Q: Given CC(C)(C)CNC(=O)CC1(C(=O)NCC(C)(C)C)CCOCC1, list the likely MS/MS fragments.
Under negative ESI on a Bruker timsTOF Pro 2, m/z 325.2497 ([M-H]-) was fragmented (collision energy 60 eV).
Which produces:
180.1034 100 C10H14NO2-
193.1114 12 C11H15NO2-
95.0508 10 C6H7O-
123.0337 9
208.1353 6 C12H18NO2-
168.1390 6 C10H18NO-
190.1261 6 C12H16NO-
109.0173 4
191.1291 3
180.1403 3 C11H18NO-
97.0661 3 C6H9O-
249.1988 3 C15H25N2O-
183.0098 2
Ion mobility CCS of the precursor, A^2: 186.0
